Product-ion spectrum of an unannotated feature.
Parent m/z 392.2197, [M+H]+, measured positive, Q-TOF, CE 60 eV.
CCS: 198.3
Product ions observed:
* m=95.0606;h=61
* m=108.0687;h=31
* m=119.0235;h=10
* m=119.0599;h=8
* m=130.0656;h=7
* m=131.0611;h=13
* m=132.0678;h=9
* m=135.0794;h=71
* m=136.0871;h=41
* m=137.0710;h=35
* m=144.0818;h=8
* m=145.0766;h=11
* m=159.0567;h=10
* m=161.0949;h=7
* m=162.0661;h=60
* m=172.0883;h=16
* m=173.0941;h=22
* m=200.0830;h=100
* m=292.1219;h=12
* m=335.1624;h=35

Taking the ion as [M+H]+, the neutral mass is 392.2197 - 1.0073 = 391.2124 Da.
Of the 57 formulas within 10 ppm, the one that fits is C21H25N7O (+0.9 ppm, RDBE 13).
Annotated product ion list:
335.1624 C18H19N6O+, loss of C3H7N
200.0830 C11H10N3O+, loss of C10H16N4
172.0883 C10H10N3+, loss of C11H16N4O
162.0661 C8H8N3O+, loss of C13H18N4
136.0871 C7H10N3+, loss of C14H16N4O
108.0687 C6H8N2+, loss of C15H18N5O
95.0606 C5H7N2+, loss of C16H19N5O
For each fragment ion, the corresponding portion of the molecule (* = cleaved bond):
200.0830 *C(=O)c1ccc(-n2nc(C)cc2C)nc1
172.0883 *c1ccc(-n2nc(C)cc2C)nc1
95.0606 *n1nc(C)cc1C
Assigned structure Cc1cc(C)n(-c2ccc(C(=O)Nc3ccc(N4CCN(C)CC4)nc3)cn2)n1; molecular formula C21H25N7O.
